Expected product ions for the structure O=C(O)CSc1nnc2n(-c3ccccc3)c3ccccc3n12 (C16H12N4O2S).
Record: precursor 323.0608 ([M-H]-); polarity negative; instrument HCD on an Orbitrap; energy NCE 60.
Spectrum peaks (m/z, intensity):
{"masses": [57.9750, 156.0433, 157.0510, 206.0710, 233.0823], "heights": [0.02, 1.00, 0.07, 0.04, 0.38], "annotation": ["", "C8H4N4-", "C8H5N4-", "", "C14H9N4-"]}
